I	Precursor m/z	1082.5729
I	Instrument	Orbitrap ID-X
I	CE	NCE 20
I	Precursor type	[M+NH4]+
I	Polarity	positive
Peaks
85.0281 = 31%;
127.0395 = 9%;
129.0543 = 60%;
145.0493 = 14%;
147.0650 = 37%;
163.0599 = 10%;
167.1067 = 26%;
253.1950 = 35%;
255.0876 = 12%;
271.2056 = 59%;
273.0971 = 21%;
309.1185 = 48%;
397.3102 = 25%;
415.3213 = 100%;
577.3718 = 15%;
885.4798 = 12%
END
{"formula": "C51H84O23", "class": "Lipids and lipid-like molecules > Steroids and steroid derivatives > Steroidal glycosides", "np_class": "Terpenoids; Steroids", "groups": "alcohol, glycoside, steroid-type tetracycle", "smiles": "CC(CCC1(O)OC2CC3C4CC=C5CC(OC6OC(CO)C(OC7OC(CO)C(O)C(O)C7O)C(O)C6OC6OC(C)C(O)C(O)C6O)CCC5(C)C4CCC3(C)C2C1C)COC1OC(CO)C(O)C(O)C1O", "name": "Protodeltonin", "reported_from": "Balanites aegyptiaca, Trigonella foenum-graecum, Dioscorea sinoparviflora and others"}
